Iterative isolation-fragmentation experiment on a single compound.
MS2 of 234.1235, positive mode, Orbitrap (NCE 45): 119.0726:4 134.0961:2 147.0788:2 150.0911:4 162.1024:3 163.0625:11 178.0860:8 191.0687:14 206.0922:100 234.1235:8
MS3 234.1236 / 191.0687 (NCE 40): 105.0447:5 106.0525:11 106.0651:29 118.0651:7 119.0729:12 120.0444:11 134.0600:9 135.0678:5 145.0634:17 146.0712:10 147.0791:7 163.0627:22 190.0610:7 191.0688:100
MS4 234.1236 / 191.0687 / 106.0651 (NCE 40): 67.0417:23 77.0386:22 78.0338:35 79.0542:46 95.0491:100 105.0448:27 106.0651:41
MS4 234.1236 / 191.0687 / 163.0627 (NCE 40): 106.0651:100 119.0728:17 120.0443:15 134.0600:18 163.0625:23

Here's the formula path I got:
C12H16N3O2+, minus C3H7 gives C9H9N3O2+, minus N2 gives C9H9NO2+
How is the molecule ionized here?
[M+H]+
Which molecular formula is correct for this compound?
C12H15N3O2
Best-matching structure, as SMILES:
CCc1cc(C(=O)O)c2c(C)nn(CC)c2n1
